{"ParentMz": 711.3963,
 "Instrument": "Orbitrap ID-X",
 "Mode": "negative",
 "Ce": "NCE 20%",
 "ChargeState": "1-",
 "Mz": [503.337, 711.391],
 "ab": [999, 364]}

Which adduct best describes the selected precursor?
[M+HCOO]-
Candidate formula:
C36H58O11
Q: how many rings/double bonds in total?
8
Assigned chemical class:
Lipids and lipid-like molecules > Prenol lipids > Terpene glycosides
From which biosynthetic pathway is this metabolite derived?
Terpenoids; Triterpenoids; Oleanane triterpenoids
Record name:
chebuloside II
SMILES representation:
CC1(C)CCC2(C(=O)OC3OC(CO)C(O)C(O)C3O)CCC3(C)C(=CCC4C5(C)CC(O)C(O)C(C)(CO)C5C(O)CC43C)C2C1
Which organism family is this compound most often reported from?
Combretaceae
